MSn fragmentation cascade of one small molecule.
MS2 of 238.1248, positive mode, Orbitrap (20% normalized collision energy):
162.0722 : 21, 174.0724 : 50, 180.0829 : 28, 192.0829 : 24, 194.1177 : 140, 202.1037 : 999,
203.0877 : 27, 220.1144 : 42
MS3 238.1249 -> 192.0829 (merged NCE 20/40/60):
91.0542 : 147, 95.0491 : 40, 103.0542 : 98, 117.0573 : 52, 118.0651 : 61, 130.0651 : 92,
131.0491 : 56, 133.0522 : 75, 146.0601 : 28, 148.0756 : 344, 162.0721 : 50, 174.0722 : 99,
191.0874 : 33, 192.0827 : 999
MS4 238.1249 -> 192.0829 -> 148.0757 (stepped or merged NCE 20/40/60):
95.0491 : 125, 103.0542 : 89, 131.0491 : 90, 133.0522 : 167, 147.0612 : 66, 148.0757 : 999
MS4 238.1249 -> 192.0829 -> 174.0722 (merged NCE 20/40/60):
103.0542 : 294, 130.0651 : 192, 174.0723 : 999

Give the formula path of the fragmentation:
C11H17BNO4+ -(C2H6O)-> C9H11BNO3+ -(BHO2)-> C9H10NO+
C11H17BNO4+ -(C2H6O)-> C9H11BNO3+ -(H2O)-> C9H9BNO2+
What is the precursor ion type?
[M+H]+
Formula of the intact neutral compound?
C11H16BNO4
Compound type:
Phenol ethers
Propose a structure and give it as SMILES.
B1(O)OC(CN)c2cccc(OCCCO)c21
Exam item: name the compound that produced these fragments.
Epetraborole
